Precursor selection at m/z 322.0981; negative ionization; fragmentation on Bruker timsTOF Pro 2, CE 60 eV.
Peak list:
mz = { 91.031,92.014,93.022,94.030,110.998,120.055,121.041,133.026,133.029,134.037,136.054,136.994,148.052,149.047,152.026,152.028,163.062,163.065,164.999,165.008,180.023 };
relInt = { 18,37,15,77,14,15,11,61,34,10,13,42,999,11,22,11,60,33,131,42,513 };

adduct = [M-H]-
formula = C13H17N5O3S
smiles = CC(C)NC(=O)NC(=O)CSc1nnc(-c2ccco2)n1C
